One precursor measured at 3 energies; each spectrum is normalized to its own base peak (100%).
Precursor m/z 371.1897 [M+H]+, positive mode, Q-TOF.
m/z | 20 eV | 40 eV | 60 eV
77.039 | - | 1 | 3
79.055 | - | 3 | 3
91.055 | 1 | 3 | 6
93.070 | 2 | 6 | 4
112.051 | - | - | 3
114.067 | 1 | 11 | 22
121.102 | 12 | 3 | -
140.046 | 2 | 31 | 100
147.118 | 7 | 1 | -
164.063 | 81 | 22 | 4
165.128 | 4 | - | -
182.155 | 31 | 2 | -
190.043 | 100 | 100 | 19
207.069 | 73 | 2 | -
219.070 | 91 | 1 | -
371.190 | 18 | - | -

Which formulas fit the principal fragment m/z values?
219.070 C7H9F2N4O2+; 207.069 C6H9F2N4O2+; 190.043 C6H6F2N3O2+; 182.155 C11H20NO+; 164.063 C5H8F2N3O+; 114.067 C4H8N3O+
Chemical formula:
C17H24F2N4O3
Assigned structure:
Cn1nc(NC(=O)N2CC3(CCC3)C2C2CCOCC2)cc1OC(F)F
